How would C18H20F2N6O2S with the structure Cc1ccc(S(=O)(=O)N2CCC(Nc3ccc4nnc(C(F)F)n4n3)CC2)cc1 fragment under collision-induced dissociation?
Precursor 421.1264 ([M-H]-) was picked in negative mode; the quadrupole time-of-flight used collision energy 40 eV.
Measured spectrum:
moderate (5 to 30%): 91.056 [C7H7-], 149.026 [C6H2FN4-], 170.027 [C7H8NO2S-], 184.044 [C8H10NO2S-], 190.054 [C8H5FN5-], 218.085 [C10H9FN5-], 238.091 [C10H10F2N5-], 267.118 [C11H13F2N6-]
intense (over 30%): 155.017 [C7H7O2S-], 169.033 [C6H3F2N4-], 210.059 [C10H12NO2S-], 421.128 [C18H19F2N6O2S-]
